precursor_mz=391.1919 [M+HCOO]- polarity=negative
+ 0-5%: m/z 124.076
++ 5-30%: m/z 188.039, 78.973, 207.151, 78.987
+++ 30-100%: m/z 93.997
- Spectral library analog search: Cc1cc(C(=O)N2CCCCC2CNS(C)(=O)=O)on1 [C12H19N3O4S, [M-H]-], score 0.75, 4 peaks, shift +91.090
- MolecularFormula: C16H30N2O4S
- Annotation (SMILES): CC(C)OC1CC(NC(=O)C2CCN(S(C)(=O)=O)CC2)C1(C)C
- Which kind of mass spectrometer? Bruker timsTOF Pro 2
- Which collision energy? 60 eV
- Collision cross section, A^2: 197.6
